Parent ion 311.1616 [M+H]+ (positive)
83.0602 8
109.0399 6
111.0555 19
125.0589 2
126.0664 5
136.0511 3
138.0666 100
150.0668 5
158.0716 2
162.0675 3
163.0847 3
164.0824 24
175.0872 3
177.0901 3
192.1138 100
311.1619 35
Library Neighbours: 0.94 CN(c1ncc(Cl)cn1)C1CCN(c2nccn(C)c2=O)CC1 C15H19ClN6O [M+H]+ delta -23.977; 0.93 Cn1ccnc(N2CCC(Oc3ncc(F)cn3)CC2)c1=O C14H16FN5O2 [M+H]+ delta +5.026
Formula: C16H18N6O
Fragments: 192.1138 C10H14N3O+; 164.0824 C8H10N3O+; 138.0666 C6H8N3O+; 111.0555 C5H7N2O+; 83.0602 C4H7N2+
Smiles: c1cc(NC2CCN(c3nccn(C)c3=O)CC2)ncc1C#N
Instrument: Bruker timsTOF Pro 2
Collision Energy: stepped 20/40/60 eV
Ccs: 174.1
